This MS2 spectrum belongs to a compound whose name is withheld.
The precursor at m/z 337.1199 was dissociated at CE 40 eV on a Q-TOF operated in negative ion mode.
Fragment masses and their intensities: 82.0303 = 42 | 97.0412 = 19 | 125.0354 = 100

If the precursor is [M-H]-, then M = 337.1199 + 1.0073 = 338.1272 Da.
Searched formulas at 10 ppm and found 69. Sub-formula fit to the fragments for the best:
C12H18N8O2S -0.5 ppm, 100%
C13H24Cl2N4O2 -1.3 ppm, 100%
C19H18N2O4 +1.5 ppm, 100%
Rather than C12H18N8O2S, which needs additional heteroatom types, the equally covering C19H18N2O4 is selected (+1.5 ppm, RDBE 12).
So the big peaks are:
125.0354 C5H5N2O2-, loss of C14H12O2
97.0412 C4H5N2O-, loss of C15H12O3
82.0303 C4H4NO-, loss of C15H13NO3
Rough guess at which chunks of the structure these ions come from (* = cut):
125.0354 *NC(=O)c1ncoc1C
82.0303 *c1ncoc1C
Spectrum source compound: Cc1ocnc1C(=O)NCC(Cc1ccc2ccccc2c1)C(=O)O, C19H18N2O4.
Isomeric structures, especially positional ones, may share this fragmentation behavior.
